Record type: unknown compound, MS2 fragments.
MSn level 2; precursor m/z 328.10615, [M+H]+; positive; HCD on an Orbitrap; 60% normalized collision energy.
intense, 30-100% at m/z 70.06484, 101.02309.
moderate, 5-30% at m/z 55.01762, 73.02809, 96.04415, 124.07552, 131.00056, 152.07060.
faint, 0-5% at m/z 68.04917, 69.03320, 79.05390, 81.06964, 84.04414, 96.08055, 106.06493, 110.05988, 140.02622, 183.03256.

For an [M+H]+ ion, the uncharged species has mass 328.10615 - 1.0073 = 327.0989 Da.
We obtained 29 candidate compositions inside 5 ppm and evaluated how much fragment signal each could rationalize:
C9H15F2N5O6 -0.5 ppm, 100%
C14H18ClN3O4 +0.9 ppm, 100%
C13H18N3O5P +1.4 ppm, 100%
C12H14FN5O5 +3.0 ppm, 100%
Although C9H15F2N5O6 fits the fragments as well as C14H18ClN3O4 does, the formula is C14H18ClN3O4 (+0.9 ppm, RDBE 7).
Annotated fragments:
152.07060 C8H10NO2+, loss of C6H9ClN2O2
131.00056 C4H4ClN2O+, loss of C10H15NO3
124.07552 C7H10NO+, loss of C7H9ClN2O3
101.02309 C4H5O3+, loss of C10H14ClN3O
96.08055 C6H10N+, loss of C8H9ClN2O4
96.04415 C5H6NO+, loss of C9H13ClN2O3
73.02809 C3H5O2+, loss of C11H14ClN3O2
70.06484 C4H8N+, loss of C10H11ClN2O4; pyrrolinium (proline/pyrrolidine immonium)
55.01762 C3H3O+, loss of C11H16ClN3O3
Here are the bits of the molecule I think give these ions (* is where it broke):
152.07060 *C(=O)CCC(=O)N1CCC(*)C1
131.00056 *Oc1ncc(Cl)cn1
124.07552 *CCC(=O)N1CCC(*)C1
101.02309 *OC(=O)CCC(*)=O
Taken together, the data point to CCOC(=O)CCC(=O)N1CCC(Oc2ncc(Cl)cn2)C1 (C14H18ClN3O4).
